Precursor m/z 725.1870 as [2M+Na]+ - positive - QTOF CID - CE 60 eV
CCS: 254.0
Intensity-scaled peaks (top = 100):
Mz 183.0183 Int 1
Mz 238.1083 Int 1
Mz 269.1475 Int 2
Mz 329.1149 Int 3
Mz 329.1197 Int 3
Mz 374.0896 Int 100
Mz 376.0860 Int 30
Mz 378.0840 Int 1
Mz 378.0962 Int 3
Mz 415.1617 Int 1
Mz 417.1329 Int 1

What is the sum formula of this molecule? C16H18ClN3O4
Structural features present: amide; alcohol; benzene ring; pyrrolidine; aryl chloride
What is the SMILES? CCOc1cc(Cl)ccc1C(=O)N1CC(O)CC1c1nc(C)no1
